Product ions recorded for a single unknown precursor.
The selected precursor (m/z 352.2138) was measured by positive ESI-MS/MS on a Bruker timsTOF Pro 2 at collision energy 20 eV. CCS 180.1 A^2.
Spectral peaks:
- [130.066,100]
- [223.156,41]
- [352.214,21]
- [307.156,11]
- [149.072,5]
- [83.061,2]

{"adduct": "[M+H]+", "neutral_mass": "351.2059", "precursor_ion": "C20H26N5O+", "fragments": "307.156 C18H19N4O+, 223.156 C11H19N4O+, 149.072 C8H9N2O+, 130.066 C9H8N+", "neutral_losses": "C2H7N (dimethylamine or ethylamine) to 307.156", "formula": "C20H25N5O", "rdbe": "11", "groups": "lactam, secondary amine, benzene ring, indole, imidazole", "smiles": "CCN1C(=O)CC(CNCc2cccc3[nH]ccc23)C1c1nccn1C", "name": "(4S,5R)-1-ethyl-4-({[(1H-indol-4-yl)methyl]amino}methyl)-5-(1-methyl-1H-imidazol-2-yl)pyrrolidin-2-one"}
